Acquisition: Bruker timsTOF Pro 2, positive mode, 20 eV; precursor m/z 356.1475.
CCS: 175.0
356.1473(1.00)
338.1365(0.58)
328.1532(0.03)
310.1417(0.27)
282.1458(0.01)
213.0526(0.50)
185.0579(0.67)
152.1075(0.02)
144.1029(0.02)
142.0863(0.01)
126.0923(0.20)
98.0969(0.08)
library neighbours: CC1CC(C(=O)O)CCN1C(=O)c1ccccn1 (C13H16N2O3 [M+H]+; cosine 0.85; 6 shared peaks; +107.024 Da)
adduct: [M+H]+
candidate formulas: C14H30NO3PS2 (-0.7 ppm), C18H20F3NO3 (+2.0 ppm), C13H18F5N5O (-8.2 ppm), C16H19F6NO (+8.8 ppm); 62 CHNOPSFCl formulas within 10 ppm
formula: C18H20F3NO3
precursor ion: C18H21F3NO3+
groups: carboxylic acid; amide; benzene ring; piperidine; trifluoromethyl
smiles: CC1CC(C(=O)O)CN(C(=O)C2(c3cccc(C(F)(F)F)c3)CC2)C1
